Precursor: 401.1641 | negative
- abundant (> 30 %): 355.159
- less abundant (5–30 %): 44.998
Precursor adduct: [M+HCOO]-
Provide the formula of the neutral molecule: C16H22F2N4O3
Fragmentation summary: 355.159 C16H21F2N4O3-
Name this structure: 4,4-difluoro-N-{1-[2-(morpholin-4-yl)-2-oxoethyl]-1H-pyrazol-3-yl}cyclohexane-1-carboxamide
SMILES: O=C(Nc1ccn(CC(=O)N2CCOCC2)n1)C1CCC(F)(F)CC1
Which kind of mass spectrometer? Orbitrap ID-X
CE: NCE 15
